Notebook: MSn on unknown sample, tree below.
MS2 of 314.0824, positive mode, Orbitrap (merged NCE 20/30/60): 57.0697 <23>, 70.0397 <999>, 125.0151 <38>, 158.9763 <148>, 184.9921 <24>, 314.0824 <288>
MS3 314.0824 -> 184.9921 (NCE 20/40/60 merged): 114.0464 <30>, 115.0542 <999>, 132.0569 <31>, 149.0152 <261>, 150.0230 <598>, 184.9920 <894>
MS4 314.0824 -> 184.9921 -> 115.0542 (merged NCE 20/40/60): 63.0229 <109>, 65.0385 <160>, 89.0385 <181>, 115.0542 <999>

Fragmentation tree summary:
C14H18Cl2N3O+ -(C5H11N3O)-> C9H7Cl2+
Adduct: [M+H]+
Formula: C14H17Cl2N3O
Class: Benzenoids > Benzene and substituted derivatives > Halobenzenes
Smiles: CCCCC(O)(Cn1cncn1)c1ccc(Cl)cc1Cl
Name: Hexaconazole
